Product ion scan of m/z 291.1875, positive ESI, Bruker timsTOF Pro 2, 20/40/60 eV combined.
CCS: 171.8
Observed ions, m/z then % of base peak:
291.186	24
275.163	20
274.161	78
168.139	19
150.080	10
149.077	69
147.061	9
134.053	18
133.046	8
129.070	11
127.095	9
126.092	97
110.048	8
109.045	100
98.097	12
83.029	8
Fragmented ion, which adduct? [M+H]+
Identify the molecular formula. C17H23FN2O
Deduced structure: CC1(C)NC(=O)CCC1NC1CC(c2cccc(F)c2)C1
Compound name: 5-{[3-(3-fluorophenyl)cyclobutyl]amino}-6,6-dimethylpiperidin-2-one
